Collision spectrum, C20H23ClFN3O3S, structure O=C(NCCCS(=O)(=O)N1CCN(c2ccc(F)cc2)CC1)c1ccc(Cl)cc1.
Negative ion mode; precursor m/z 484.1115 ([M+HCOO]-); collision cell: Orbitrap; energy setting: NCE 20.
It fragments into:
strong (>30%): 243.0599 257.9986 438.1053
medium (5-30%): 44.9977 154.0058 210.0319
weak (<5%): 392.0446
